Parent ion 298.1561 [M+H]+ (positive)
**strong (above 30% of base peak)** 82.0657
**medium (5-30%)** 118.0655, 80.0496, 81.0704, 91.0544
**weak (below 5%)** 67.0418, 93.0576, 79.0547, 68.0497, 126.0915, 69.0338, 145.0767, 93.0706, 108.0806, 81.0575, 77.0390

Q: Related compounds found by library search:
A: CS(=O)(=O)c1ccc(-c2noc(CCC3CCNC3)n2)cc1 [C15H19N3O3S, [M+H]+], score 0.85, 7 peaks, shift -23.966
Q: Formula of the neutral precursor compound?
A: C17H19N3O2
Q: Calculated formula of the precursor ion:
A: C17H20N3O2+
Q: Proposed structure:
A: Cc1ccc2oc(-c3noc(CC4CNCC4C)n3)cc2c1
Q: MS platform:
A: Bruker timsTOF Pro 2
Q: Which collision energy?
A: 60 eV
